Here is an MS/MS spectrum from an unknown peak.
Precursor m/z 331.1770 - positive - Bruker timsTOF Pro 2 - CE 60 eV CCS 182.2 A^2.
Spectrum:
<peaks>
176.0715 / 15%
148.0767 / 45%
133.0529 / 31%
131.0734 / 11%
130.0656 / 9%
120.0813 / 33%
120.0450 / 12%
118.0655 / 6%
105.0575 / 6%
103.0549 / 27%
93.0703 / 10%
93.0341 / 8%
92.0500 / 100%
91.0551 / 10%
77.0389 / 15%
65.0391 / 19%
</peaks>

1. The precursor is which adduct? [M+H]+
2. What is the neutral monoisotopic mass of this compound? 330.1692
3. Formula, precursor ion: C17H23N4O3+
4. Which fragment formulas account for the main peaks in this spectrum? 176.0715 C10H10NO2+; 148.0767 C9H10NO+; 131.0734 C9H9N+; 130.0656 C9H8N+; 120.0813 C8H10N+; 120.0450 C7H6NO+; 92.0500 C6H6N+; 77.0389 C6H5+
5. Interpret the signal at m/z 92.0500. C6H6N+
6. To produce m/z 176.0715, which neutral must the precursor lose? C7H13N3O
7. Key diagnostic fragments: 77.0389 = phenyl
8. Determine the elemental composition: C17H22N4O3
9. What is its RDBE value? 9
10. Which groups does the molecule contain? amide, benzene ring
11. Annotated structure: CCC(=O)Nc1cccc(C(=O)NC(c2nc(C)no2)C(C)C)c1
